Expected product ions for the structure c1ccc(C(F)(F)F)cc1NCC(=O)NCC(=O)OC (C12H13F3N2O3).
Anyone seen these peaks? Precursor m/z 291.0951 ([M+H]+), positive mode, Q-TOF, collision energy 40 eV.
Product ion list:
Tall | 174.053
Medium | 127.036
Short | 145.027 / 90.056 / 154.047
Ion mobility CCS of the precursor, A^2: 166.7
